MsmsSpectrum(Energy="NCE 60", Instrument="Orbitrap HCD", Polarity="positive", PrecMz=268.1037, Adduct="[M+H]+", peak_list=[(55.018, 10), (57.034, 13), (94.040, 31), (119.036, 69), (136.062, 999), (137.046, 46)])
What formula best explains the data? C10H13N5O4. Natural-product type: Carbohydrates > Nucleosides. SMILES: Nc1ncnc2c1ncn2C1OC(CO)C(O)C1O.
